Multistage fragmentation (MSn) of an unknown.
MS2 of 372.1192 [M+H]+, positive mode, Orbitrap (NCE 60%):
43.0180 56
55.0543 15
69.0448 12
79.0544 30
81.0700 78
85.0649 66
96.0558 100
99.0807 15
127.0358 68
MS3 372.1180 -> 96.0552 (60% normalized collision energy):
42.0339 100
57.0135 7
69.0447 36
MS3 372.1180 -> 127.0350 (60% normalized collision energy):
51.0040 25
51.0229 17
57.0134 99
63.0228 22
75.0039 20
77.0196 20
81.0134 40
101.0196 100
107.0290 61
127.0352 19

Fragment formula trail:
C16H20F2N3O3S+ -(C12H14F2O3S)-> C4H6N3+
C16H20F2N3O3S+ -(C9H15N3O3S)-> C7H5F2+
MolecularFormula: C16H19F2N3O3S
Top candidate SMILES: O=S(=O)(Cc1cc(F)ccc1F)Nc1cnn(CC2CCCCO2)c1
